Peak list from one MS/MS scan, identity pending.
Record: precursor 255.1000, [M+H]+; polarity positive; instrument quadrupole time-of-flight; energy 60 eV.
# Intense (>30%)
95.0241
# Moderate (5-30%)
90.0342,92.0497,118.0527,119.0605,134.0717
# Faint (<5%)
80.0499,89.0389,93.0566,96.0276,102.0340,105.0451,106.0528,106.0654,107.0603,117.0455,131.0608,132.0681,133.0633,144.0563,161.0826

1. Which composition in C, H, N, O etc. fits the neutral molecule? C12H10N6O
2. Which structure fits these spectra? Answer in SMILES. O=C(Nc1cccc(-c2nnc[nH]2)c1)c1cn[nH]c1
